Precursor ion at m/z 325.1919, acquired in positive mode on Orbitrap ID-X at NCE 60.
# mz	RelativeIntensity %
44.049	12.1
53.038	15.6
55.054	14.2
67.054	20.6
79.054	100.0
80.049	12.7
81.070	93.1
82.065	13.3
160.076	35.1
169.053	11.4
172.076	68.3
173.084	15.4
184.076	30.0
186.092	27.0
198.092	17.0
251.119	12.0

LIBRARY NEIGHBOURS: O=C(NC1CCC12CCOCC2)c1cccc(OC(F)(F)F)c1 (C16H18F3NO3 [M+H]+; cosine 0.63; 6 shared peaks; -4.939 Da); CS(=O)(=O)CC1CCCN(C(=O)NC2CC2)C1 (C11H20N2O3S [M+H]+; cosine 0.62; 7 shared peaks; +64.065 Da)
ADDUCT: [M+H]+
NEUTRAL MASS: 324.1838
CANDIDATE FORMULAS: C12H26ClFN6O (+1.7 ppm), C11H26FN6O2P (+2.3 ppm), C20H24N2O2 (+2.6 ppm), C17H28ClF3 (+4.5 ppm), C12H28N4O4S (+4.6 ppm); 14 CHNOPSFCl formulas within 5 ppm
FORMULA: C20H24N2O2
CLASS: Alkaloids and derivatives > Cinchona alkaloids
SMILES: C=CC1CN2CCC1CC2C(O)c1ccnc2ccc(OC)cc12
NAME: 6'-Methoxycinchonan-9-ol
MAIN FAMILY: Rubiaceae
